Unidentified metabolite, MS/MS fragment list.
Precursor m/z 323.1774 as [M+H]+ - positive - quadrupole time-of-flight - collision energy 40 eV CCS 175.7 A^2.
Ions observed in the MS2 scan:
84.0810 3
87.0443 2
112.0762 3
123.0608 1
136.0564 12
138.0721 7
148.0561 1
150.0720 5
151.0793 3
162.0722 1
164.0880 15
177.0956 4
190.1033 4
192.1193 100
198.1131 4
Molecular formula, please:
C17H23FN2O3
Structure, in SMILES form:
Cc1ccc(F)c(N2CCCC(NC(=O)C3COCCO3)C2)c1
Exam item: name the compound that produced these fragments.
N-[1-(2-fluoro-5-methylphenyl)piperidin-3-yl]-1,4-dioxane-2-carboxamide
